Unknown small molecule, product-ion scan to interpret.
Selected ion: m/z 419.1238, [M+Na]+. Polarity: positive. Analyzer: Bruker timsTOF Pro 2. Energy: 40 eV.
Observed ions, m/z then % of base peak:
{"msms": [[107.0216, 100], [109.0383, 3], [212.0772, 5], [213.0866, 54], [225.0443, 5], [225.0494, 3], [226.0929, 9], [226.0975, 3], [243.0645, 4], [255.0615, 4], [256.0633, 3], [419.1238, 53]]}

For [M+Na]+ the neutral molecule weighs 419.1238 - 22.9892 = 396.1346.
For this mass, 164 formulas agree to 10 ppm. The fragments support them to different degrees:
C16H22Cl2N8 +0.3 ppm, 98%
C20H21N4O3P -1.4 ppm, 100%
C21H21ClN4O2 -1.8 ppm, 100%
Both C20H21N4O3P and C21H21ClN4O2 rationalize the MS/MS pattern to the same extent, and the correct formula is C21H21ClN4O2 (-1.8 ppm, RDBE 13).
The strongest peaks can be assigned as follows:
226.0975 C13H12N3O+, loss of C8H9ClNNaO
226.0929 C11H13N3NaO+, loss of C10H8ClNO
107.0216 C3H4N2NaO+, loss of C18H17ClN2O
Substructures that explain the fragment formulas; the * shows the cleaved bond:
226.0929 *CNc1ccccc1CN1CCNC1=O
107.0216 *N1CCNC1=O
Taken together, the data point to Cc1nc(CNc2ccccc2CN2CCNC2=O)oc1-c1ccc(Cl)cc1 (C21H21ClN4O2).
